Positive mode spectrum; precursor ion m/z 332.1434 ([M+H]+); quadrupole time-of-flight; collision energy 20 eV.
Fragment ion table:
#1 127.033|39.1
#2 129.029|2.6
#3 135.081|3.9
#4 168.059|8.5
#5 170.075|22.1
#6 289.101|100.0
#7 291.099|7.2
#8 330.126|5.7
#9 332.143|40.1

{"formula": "C17H21N3O2S", "groups": "amide, methoxy, tertiary amine, benzene ring, thiazole", "smiles": "COc1cc(CC(=O)Nc2nc3c(s2)CN(C)CC3)ccc1C", "name": "2-(3-methoxy-4-methylphenyl)-N-{5-methyl-4H,5H,6H,7H-[1,3]thiazolo[5,4-c]pyridin-2-yl}acetamide"}
